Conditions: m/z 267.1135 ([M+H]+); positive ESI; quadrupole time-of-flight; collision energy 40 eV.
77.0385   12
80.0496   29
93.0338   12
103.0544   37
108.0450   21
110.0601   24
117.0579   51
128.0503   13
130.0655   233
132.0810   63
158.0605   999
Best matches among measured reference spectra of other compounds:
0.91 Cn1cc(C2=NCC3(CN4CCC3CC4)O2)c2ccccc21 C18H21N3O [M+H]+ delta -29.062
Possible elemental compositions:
C9H14N8S (0.0 ppm), C8H16ClFN6O (+1.5 ppm), C16H14N2O2 (+2.6 ppm), C14H19O3P (-3.6 ppm), C9H11FN8O (+8.4 ppm); 19 CHNOPSFCl formulas within 10 ppm
Neutral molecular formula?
C16H14N2O2
Fragment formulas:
158.0605 C10H8NO+, 132.0810 C9H10N+, 130.0655 C9H8N+
Which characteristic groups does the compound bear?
amide; phenol; benzene ring; indole
Compound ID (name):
N-(2-hydroxyphenyl)-2-methyl-1H-indole-3-carboxamide
Compound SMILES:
Cc1[nH]c2ccccc2c1C(=O)Nc1ccccc1O
